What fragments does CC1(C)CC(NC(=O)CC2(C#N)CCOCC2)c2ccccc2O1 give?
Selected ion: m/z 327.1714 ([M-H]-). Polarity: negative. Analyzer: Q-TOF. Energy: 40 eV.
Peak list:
- > 30 %: 120.0458
- 5–30 %: 93.0350 118.0305
- ≤ 5 %: 167.0824 271.1104
CCS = 183.6
